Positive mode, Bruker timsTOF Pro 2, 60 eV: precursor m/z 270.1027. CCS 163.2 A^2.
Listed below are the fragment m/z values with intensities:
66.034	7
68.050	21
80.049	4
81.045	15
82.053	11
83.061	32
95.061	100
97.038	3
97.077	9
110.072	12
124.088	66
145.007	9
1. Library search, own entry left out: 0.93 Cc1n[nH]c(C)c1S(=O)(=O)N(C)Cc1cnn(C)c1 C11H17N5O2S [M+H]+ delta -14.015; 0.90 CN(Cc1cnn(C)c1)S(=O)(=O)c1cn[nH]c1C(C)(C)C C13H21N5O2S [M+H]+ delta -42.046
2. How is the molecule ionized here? [M+H]+
3. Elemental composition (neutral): C10H15N5O2S
4. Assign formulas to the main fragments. 124.088 C6H10N3+; 95.061 C5H7N2+; 83.061 C4H7N2+
5. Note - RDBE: 6
6. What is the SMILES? Cc1[nH]ncc1S(=O)(=O)N(C)Cc1cnn(C)c1
